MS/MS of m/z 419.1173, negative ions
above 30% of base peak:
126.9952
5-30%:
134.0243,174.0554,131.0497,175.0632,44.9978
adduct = [M-H]-
formula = C24H21ClN2O3
rdbe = 15
smiles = CC(C)(Oc1ccc(Cl)cc1)C(=O)Nc1ccc(OCc2ccc(C#N)cc2)cc1
name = AMPK activator 4
instrument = Orbitrap ID-X
collision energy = NCE 60
